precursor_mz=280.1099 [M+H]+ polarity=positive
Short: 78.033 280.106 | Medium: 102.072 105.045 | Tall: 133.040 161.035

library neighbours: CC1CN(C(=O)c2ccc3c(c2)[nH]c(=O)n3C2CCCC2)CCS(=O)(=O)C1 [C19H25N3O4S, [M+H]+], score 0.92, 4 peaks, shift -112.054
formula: C13H14FN3O3
fragments: 161.035 C8H5N2O2+; 133.040 C7H5N2O+; 105.045 C6H5N2+
smiles: O=C(c1ccc2[nH]c(=O)[nH]c2c1)N1CC(F)CC1CO
instrument: Bruker timsTOF Pro 2
collision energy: 20/40/60 eV combined
ccs: 235.2
